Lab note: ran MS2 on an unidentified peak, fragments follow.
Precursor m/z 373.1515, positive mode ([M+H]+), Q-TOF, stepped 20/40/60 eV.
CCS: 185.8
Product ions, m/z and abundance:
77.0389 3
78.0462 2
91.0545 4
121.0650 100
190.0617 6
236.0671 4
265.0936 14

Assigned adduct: [M+H]+. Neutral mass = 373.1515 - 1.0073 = 372.1442 Da.
Accurate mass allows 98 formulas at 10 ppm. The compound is C18H20N4O5 (+2.3 ppm, 11 rings plus double bonds).
Assign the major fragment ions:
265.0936 C11H13N4O4+, loss of C7H8O
236.0671 C10H10N3O4+, loss of C8H11NO
190.0617 C9H8N3O2+, loss of C9H13NO3
121.0650 C8H9O+, loss of C10H12N4O4; methoxybenzyl
91.0545 C7H7+, loss of C11H14N4O5; benzyl/tropylium
77.0389 C6H5+, loss of C12H16N4O5; phenyl
We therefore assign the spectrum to COc1ccc(CN2CC(C(=O)Nc3ccn(CC(=O)O)n3)CC2=O)cc1, a compound of formula C18H20N4O5.
